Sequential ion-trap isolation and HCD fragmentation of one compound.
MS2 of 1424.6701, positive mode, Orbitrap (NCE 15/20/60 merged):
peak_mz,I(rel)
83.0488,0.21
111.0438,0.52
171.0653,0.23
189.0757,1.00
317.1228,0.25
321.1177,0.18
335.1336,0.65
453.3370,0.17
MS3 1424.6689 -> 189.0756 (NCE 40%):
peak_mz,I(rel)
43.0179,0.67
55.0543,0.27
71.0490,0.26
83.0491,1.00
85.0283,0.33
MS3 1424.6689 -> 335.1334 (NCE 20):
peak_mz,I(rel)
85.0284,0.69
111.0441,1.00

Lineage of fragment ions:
C66H106NO32+ -(C58H93NO27)-> C8H13O5+
Q: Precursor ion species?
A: [M+NH4]+
Q: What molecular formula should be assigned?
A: C66H102O32
Q: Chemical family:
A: Prenol lipids / Terpene glycosides
Q: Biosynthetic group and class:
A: Terpenoids; Triterpenoids; Oleanane triterpenoids
Q: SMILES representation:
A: CC12CCC3C(C)(C=O)C(OC4OC(C(=O)O)C(O)C(O)C4OC4OC(CO)C(O)C(O)C4O)CCC3(C)C1CC=C1C3CC(C)(C)CCC3(C(=O)OC3OC(C)C(OC(C)=O)C(OC4OC(CO)C(O)C4O)C3OC3OC(C)C(OC4OCC(O)C(O)C4O)C(O)C3O)CCC12C
